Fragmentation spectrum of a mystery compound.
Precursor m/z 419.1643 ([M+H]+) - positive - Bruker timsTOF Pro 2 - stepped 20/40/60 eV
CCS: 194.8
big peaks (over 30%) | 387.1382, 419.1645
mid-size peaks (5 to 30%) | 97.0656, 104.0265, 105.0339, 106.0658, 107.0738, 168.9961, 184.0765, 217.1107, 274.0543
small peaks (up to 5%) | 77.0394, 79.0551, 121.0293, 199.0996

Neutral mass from [M+H]+: 419.1643 - 1.0073 = 418.1570 Da.
171 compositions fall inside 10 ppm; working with C21H26N2O5S (+1.9 ppm; RDBE 10).
So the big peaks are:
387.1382 C20H23N2O4S+, loss of methanol (CH4O)
274.0543 C14H12NO3S+, loss of C7H15NO2
217.1107 C13H15NO2+, loss of C8H12NO3S
168.9961 C7H5O3S+, loss of C14H22N2O2
107.0738 C7H9N+, loss of C14H18NO5S
104.0265 C7H4O+, loss of C14H23N2O4S
97.0656 C6H9O+, loss of C15H18N2O4S
Structural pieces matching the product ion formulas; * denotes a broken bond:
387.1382 *CC(NC(=O)c1cccc(S(=O)(=O)N(C)c2ccccc2)c1)C1CCCO1
274.0543 *C(=O)c1cccc(S(=O)(=O)N(C)c2ccccc2)c1
217.1107 *CC(NC(=O)c1cccc(*)c1)C1CCCO1
168.9961 *C(=O)c1cccc(S(*)(=O)=O)c1
Hence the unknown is COCC(NC(=O)c1cccc(S(=O)(=O)N(C)c2ccccc2)c1)C1CCCO1, corresponding to C21H26N2O5S.
